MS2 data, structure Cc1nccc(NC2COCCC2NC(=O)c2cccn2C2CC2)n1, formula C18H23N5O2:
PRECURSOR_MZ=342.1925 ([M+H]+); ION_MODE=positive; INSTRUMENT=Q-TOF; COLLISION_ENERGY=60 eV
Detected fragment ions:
77.039	25	C6H5+
78.035	9	C5H4N+
79.055	35
80.050	5	C5H6N+
83.050	4	C5H7O+
92.050	5	C6H6N+
93.045	6	C5H5N2+
95.061	12	C5H7N2+
106.066	100	C7H8N+
109.077	7	C6H9N2+
110.072	23	C5H8N3+
122.072	15	C6H8N3+
134.063	10
136.087	14	C7H10N3+
162.104	4	C9H12N3+
164.082	7	C8H10N3O+
CCS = 187.2
